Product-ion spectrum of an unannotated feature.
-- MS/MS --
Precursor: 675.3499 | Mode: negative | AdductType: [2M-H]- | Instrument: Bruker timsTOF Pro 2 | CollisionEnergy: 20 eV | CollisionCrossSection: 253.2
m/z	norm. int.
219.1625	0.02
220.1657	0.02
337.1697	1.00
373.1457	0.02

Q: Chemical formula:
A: C16H26N4O2S
Q: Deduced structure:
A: C1CC1C1CN(S(=O)(=O)CCC=C)CC1c1nc(C(C)C)n[nH]1
